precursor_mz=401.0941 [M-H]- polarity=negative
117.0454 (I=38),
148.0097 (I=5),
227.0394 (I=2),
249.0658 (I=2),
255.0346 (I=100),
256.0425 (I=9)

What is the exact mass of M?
402.1011
Proposed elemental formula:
C19H14N8OS
Which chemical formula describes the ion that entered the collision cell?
C19H13N8OS-
Predicted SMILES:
O=c1cc(CSc2nnnn2-c2ccccc2)nc2nc(-c3ccccc3)[nH]n12
What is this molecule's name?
2-phenyl-5-{[(1-phenyl-1H-tetrazol-5-yl)sulfanyl]methyl}[1,2,4]triazolo[1,5-a]pyrimidin-7(4H)-one
MS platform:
Orbitrap ID-X
Collision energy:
NCE 30
